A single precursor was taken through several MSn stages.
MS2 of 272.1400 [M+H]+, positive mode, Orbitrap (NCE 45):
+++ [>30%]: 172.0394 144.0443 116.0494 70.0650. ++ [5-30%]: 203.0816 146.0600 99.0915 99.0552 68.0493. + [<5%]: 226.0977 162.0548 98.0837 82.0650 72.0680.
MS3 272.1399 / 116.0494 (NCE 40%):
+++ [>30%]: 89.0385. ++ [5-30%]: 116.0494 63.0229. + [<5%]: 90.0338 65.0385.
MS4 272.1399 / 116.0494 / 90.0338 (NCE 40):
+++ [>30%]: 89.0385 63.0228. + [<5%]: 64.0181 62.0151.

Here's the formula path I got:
C15H18N3O2+, minus C7H12N2O2 gives C8H6N+, minus C2H2 gives C6H4N+
Q: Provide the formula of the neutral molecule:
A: C15H17N3O2
Q: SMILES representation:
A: CN(C(=O)c1cc(=O)[nH]c2ccccc12)C1CCNC1
